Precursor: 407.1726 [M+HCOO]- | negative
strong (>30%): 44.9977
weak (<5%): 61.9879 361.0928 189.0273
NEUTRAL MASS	362.1743
FORMULA	C21H22N4O2
SMILES	O=C(c1ccc(-n2cnnc2)cc1)N1CCC(C(O)c2ccccc2)CC1
INSTRUMENT	Orbitrap ID-X
COLLISION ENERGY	NCE 15%
